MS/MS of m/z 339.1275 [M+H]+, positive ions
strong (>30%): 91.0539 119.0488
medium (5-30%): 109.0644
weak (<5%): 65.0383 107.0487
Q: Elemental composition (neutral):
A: C18H18N4OS
Q: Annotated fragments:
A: 119.0488 C8H7O+; 91.0539 C7H7+
Q: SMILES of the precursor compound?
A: Cc1ccccc1C(=O)NNc1ncnc2sc3c(c12)CCCC3
Q: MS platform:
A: Orbitrap ID-X
Q: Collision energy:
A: NCE 60
